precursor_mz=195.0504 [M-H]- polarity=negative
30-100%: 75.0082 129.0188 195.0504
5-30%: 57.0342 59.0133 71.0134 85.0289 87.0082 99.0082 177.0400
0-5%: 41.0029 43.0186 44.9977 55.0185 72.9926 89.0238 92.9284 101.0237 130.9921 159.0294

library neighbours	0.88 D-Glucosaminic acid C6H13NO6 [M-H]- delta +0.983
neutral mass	196.0583
formula	C6H12O7
fragments	129.0188 C5H5O4-, 75.0082 C2H3O3-, 59.0133 C2H3O2-
class	Carbohydrates and carbohydrate conjugates
np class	Carbohydrates; Saccharides
name	gluconic acid
smiles	O=C(O)C(O)C(O)C(O)C(O)CO
reported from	Escherichia coli, Arabidopsis thaliana, Vicia faba, Penicillium expansum, among others
instrument	Orbitrap ID-X, MSn scans merged into one pseudo-MS2
collision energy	NCE 20/30/40/60 merged
